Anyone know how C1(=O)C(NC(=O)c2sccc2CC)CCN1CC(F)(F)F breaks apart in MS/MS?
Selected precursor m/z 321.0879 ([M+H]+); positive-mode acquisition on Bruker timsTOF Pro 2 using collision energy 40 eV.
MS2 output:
77.0391:3 97.0111:6[C5H5S+] 111.0268:17[C6H7S+] 121.0109:3[C7H5S+] 139.0217:100[C7H7OS+]
Collision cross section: 168.6
